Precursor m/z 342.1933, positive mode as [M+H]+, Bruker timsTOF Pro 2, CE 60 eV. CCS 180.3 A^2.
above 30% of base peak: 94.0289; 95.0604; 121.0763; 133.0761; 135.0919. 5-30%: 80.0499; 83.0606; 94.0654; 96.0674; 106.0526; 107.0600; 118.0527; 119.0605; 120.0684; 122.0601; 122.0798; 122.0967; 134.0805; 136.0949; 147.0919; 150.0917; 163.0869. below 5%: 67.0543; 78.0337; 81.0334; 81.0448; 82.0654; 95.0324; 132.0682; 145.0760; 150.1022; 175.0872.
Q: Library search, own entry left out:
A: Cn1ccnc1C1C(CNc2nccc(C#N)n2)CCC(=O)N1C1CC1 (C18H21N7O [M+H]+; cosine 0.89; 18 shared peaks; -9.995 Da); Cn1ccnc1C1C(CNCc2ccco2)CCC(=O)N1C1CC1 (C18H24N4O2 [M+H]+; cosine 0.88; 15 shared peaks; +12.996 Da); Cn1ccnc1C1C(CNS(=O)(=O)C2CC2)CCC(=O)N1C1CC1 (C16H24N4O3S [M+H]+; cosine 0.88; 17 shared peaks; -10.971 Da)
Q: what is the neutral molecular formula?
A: C18H23N5O2
Q: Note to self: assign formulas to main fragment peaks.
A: 163.0869 C9H11N2O+, 150.0917 C9H12NO+, 135.0919 C8H11N2+, 133.0761 C8H9N2+, 121.0763 C7H9N2+, 120.0684 C7H8N2+, 95.0604 C5H7N2+, 94.0289 C5H4NO+
Q: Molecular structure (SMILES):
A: Cn1ccnc1C1C(CNC(=O)c2cc[nH]c2)CCC(=O)N1C1CC1
Q: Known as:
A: N-{[(2S,3R)-1-cyclopropyl-2-(1-methyl-1H-imidazol-2-yl)-6-oxopiperidin-3-yl]methyl}-1H-pyrrole-3-carboxamide
